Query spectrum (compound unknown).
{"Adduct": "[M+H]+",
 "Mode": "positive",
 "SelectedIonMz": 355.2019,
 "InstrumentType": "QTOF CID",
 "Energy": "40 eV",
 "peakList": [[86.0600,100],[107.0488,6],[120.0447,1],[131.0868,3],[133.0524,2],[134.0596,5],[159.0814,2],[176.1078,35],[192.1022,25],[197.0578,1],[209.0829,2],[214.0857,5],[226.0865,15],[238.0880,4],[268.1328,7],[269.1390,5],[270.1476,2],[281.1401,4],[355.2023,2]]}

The [M+H]+ assignment implies a neutral mass of 355.2019 - 1.0073 = 354.1946 Da.
Of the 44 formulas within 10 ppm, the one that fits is C21H26N2O3 (+0.8 ppm, RDBE 10).
Going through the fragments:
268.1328 C17H18NO2+, loss of C4H9NO
226.0865 C14H12NO2+, loss of C7H15NO
192.1022 C11H14NO2+, loss of C10H13NO
176.1078 C11H14NO+, loss of C10H13NO2
86.0600 C4H8NO+, loss of C17H19NO2
Which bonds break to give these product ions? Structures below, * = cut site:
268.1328 *Oc1ccc(CN2CC(C)(C)Oc3ccccc32)cc1
192.1022 *Cc1ccc(OCC(=O)NCC)cc1
176.1078 *CN1CC(C)(C)Oc2ccccc21
86.0600 *CC(=O)NCC
Record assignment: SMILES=CCNC(=O)COc1ccc(CN2CC(C)(C)Oc3ccccc32)cc1; formula=C21H26N2O3
